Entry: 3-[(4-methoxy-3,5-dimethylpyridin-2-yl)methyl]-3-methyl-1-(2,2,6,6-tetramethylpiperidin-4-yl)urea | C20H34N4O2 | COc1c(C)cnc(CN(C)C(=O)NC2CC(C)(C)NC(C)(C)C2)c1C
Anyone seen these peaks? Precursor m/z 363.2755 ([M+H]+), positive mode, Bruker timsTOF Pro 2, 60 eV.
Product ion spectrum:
- tall (above 30% of base peak): 120.081 [C8H10N+] / 150.092 [C9H12NO+] / 93.070 [C7H9+]
- medium (5-30%): 77.039 / 110.061 [C6H8NO+] / 81.070 [C6H9+] / 91.055 [C7H7+] / 181.134 [C10H17N2O+]
CCS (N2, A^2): 192.3
